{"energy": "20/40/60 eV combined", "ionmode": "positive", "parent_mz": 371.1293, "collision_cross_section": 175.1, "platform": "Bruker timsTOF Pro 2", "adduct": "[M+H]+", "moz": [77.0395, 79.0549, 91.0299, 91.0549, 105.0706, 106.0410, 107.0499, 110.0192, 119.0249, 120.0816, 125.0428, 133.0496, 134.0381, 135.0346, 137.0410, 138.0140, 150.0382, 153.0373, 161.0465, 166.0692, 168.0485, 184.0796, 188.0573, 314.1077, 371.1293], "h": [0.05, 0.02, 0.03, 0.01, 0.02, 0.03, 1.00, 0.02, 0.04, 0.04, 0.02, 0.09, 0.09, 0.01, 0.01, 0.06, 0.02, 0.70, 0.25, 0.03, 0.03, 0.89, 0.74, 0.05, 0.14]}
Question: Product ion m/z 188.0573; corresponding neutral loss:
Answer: C9H13NOS
Question: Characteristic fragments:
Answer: 77.0395 = phenyl
Question: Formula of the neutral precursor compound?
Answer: C17H18N6O2S
Question: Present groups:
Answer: urea, benzene ring, pyridine
Question: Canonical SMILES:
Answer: CN(Cc1ccc(S(C)=O)cc1)C(=O)Nc1cccnc1-n1cncn1
